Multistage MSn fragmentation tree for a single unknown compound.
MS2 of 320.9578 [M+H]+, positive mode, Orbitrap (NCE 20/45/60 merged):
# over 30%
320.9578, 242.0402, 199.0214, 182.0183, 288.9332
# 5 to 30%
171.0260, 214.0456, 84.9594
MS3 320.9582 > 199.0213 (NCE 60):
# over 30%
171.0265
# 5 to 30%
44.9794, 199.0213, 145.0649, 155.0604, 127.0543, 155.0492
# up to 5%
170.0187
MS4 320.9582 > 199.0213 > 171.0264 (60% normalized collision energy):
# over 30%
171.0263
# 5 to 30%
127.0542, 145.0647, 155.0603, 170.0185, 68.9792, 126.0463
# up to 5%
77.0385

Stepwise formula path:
C14H10BrO2S+ -(C2H3BrO)-> C12H7OS+ -(CO)-> C11H7S+
formula	C14H9BrO2S
smiles	O=c1c2ccccc2cc(OC)c2sc(Br)cc12
